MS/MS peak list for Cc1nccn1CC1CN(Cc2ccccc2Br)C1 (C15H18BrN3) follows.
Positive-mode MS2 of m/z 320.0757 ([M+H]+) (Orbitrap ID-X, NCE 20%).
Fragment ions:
- above 30% of base peak: 320.075 [C15H19BrN3+]
- 5-30%: 123.091 [C7H11N2+],168.965 [C7H6Br+],238.022 [C11H13BrN+]
- below 5%: 135.091 [C8H11N2+],197.991 [C8H9BrN+]
